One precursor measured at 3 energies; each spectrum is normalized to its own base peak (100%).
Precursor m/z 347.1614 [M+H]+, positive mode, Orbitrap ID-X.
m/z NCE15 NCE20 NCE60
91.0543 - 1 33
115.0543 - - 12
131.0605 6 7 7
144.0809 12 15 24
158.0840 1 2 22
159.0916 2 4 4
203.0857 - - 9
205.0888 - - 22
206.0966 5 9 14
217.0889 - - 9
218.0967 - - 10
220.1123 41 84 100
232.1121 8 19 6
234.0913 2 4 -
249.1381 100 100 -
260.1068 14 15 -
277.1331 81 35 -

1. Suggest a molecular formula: C19H18N6O
2. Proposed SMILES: O=C(NCCc1c[nH]c2ccccc12)C(c1ccccc1)n1cnnn1
3. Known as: EiM08-18158
